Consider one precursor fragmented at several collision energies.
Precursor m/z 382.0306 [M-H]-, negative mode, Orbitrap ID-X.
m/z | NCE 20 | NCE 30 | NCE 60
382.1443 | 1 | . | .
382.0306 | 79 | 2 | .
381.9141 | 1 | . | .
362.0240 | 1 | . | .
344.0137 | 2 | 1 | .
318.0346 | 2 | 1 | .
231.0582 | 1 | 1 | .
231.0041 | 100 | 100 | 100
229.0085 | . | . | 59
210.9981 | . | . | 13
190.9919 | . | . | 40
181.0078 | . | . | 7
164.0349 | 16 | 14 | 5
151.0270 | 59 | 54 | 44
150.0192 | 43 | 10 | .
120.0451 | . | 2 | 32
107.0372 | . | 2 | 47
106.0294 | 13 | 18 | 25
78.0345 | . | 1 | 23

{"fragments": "231.0041 C8H2F7-, 210.9981 C8HF6-, 164.0349 C8H6NO3-, 151.0270 C7H5NO3-, 150.0192 C7H4NO3-, 120.0451 C7H6NO-, 107.0372 C6H5NO-, 106.0294 C6H4NO-", "formula": "C15H8F7NO3", "smiles": "N(Cc1c(F)c(F)c(C(F)(F)F)c(F)c1F)c1ccc(O)c(C(=O)O)c1", "name": "Nelonemdaz"}
